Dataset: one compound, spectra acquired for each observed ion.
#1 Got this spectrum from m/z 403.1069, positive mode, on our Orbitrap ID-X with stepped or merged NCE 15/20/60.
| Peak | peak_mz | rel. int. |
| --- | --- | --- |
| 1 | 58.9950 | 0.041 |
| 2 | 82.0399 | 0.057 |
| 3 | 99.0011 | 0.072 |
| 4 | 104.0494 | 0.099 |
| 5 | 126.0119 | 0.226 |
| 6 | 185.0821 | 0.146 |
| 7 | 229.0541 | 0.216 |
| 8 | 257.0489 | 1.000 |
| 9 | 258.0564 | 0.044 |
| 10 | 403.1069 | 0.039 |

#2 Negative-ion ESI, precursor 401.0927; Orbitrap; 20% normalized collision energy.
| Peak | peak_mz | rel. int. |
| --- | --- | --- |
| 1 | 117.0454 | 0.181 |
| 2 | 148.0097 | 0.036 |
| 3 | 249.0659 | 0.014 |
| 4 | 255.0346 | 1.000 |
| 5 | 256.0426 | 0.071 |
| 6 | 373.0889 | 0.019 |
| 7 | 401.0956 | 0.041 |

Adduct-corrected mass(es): 402.0996 from 403.1069 as [M+H]+, 402.1000 from 401.0927 as [M-H]-.
{"formula": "C19H14N8OS", "fragments": "from the [M+H]+ precursor, 257.0489 C12H9N4OS+, 229.0541 C11H9N4S+, 185.0821 C10H9N4+", "smiles": "O=c1cc(CSc2nnnn2-c2ccccc2)nc2nc(-c3ccccc3)[nH]n12"}
